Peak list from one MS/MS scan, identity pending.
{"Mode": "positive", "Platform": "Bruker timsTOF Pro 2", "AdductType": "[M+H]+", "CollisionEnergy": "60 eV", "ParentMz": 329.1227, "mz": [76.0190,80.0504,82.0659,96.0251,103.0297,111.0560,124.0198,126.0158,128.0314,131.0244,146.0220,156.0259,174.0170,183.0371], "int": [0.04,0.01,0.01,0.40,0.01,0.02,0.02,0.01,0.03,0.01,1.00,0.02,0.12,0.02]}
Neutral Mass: 328.1147
Precursor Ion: C14H16F3N4O2+
Fragments: 174.0170 C7H3F3NO+; 146.0220 C6H3F3N+
Formula: C14H15F3N4O2
Rdbe: 8
Groups: amide, urea, pyridine, piperidine, trifluoromethyl
Smiles: n1cccc(C(=O)N2CCC3C(C2)NC(=O)N3C)c1C(F)(F)F
